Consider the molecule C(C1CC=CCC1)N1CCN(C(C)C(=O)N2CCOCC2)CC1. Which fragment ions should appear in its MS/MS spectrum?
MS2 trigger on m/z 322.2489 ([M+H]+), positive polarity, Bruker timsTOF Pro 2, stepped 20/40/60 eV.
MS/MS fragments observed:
big peaks at m/z 207.1862 [C13H23N2+], 322.2497 [C18H32N3O2+].
mid-size peaks at m/z 84.0819 [C5H10N+], 111.0929 [C6H11N2+], 153.1397 [C9H17N2+].
small peaks at m/z 96.0820 [C6H10N+], 97.0772 [C5H9N2+], 112.1001 [C6H12N2+], 127.1238 [C7H15N2+], 150.1286 [C10H16N+], 178.1476 [C11H18N2+].
